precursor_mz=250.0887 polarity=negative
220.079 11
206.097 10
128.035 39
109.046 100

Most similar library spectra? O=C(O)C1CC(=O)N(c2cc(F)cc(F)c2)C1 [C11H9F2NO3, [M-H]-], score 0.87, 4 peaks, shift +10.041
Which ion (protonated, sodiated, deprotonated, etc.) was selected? [M-H]-
Formula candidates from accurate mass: C13H14FNO3 (+0.8 ppm), C11H16F3NS (+1.7 ppm), C9H13N7S (+2.6 ppm), C16H13NO2 (+5.4 ppm), C8H14F5NO2 (+6.0 ppm); 16 CHNOPSFCl formulas within 10 ppm
Composition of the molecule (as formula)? C13H14FNO3
Interpreted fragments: 220.079 C12H11FNO2-; 128.035 C5H6NO3-; 109.046 C7H6F-
Any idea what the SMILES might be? O=C(O)C1CC(=O)N(CCc2ccc(F)cc2)C1
MS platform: Bruker timsTOF Pro 2
Which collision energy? 40 eV
CCS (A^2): 168.5
